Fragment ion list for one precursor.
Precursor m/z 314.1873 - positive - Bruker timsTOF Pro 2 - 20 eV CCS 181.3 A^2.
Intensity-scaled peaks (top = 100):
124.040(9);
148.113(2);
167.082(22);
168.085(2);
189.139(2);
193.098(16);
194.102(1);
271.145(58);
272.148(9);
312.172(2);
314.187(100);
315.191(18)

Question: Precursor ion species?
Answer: [M+H]+
Question: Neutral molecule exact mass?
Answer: 313.1790
Question: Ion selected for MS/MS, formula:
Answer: C18H24N3O2+
Question: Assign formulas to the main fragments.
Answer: 271.145 C16H19N2O2+, 193.098 C10H13N2O2+, 167.082 C8H11N2O2+, 124.040 C6H6NO2+
Question: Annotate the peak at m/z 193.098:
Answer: C10H13N2O2+
Question: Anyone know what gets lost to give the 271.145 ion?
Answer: C2H5N
Question: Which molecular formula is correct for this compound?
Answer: C18H23N3O2
Question: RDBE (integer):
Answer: 9
Question: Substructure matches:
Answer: amide, aniline nitrogen, benzene ring, piperazine
Question: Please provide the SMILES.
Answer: N1(C(=O)c2nc(C)oc2C)CCN(c2cc(C)ccc2C)CC1
